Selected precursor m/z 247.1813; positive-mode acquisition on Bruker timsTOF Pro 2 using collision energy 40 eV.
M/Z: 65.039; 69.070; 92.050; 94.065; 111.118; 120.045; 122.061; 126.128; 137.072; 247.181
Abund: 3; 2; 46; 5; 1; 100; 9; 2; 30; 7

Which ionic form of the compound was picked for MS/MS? [M+H]+. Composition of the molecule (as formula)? C15H22N2O. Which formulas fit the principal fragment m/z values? 137.072 C7H9N2O+, 122.061 C7H8NO+, 120.045 C7H6NO+, 94.065 C6H8N+, 92.050 C6H6N+, 65.039 C5H5+. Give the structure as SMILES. Cc1ncccc1C(=O)NC1CCCCC1(C)C.
